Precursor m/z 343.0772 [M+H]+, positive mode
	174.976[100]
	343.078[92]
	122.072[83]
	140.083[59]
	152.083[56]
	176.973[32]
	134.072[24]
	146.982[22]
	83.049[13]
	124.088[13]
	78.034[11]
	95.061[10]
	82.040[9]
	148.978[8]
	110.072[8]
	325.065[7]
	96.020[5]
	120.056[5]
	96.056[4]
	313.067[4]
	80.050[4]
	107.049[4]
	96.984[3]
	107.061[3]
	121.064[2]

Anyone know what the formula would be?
C14H13ClF2N4O2
Can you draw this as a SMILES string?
O=C(NCC1CCOC1c1ncn[nH]1)c1c(F)ccc(F)c1Cl
MS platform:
Bruker timsTOF Pro 2
Collision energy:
stepped 20/40/60 eV
Collision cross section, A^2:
171.3
